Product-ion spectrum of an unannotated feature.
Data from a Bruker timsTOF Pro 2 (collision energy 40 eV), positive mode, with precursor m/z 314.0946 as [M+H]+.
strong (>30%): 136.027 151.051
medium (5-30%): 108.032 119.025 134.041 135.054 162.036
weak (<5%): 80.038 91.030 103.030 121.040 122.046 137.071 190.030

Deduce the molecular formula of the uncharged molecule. C16H12FN3O3. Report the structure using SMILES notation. COc1ccc(NC(=O)c2cc(-c3cccc(F)c3)no2)cn1.
